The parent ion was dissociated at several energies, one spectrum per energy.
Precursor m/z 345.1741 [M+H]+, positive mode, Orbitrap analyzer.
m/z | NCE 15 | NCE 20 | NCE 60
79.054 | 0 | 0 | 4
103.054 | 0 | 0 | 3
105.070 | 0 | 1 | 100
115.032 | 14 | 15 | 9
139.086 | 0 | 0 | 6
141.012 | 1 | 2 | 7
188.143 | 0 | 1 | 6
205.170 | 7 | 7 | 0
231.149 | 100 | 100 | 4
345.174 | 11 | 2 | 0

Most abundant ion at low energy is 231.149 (C14H19N2O+); at high energy it is 105.070 (C8H9+).
Q: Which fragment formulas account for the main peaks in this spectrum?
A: 231.149 C14H19N2O+; 115.032 C4H7N2S+; 105.070 C8H9+
Q: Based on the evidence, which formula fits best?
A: C18H24N4OS
Q: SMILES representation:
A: Cc1cnc(NC(=O)NC2CCN(CCc3ccccc3)CC2)s1
